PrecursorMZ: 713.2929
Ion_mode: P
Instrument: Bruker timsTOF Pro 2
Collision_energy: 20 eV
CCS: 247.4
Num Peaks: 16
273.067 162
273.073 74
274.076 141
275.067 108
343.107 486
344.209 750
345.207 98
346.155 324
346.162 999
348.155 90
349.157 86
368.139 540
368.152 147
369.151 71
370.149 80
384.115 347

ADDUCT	[2M+Na]+
NEUTRAL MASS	345.1511
FORMULA	C18H23N3O2S
PRECURSOR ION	C36H46N6NaO4S2+
SMILES	CC(C)N(C)C(=O)C1CSCN1C(=O)Cc1c[nH]c2ccccc12
